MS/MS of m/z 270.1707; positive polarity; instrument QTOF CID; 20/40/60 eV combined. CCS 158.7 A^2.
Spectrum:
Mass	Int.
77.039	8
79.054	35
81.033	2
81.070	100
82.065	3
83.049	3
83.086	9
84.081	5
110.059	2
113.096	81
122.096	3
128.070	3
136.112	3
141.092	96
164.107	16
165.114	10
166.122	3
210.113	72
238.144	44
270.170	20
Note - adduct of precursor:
[M+H]+
Neutral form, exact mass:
269.1627
Best-matching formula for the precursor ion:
C14H24NO4+
Major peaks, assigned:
238.144 C13H20NO3+, 210.113 C11H16NO3+, 165.114 C10H15NO+, 164.107 C10H14NO+, 141.092 C8H13O2+, 113.096 C7H13O+, 81.070 C6H9+, 79.054 C6H7+
What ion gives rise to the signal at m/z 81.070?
C6H9+
Losses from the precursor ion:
CH4O (methanol) to 238.144
Based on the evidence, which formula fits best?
C14H23NO4
Determine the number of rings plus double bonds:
4
Notes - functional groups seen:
carboxylic acid, amide, methoxy, pyrrolidine
Putative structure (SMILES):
COCCC1(C(=O)N2CCC(C)(C(=O)O)C2)CCC1
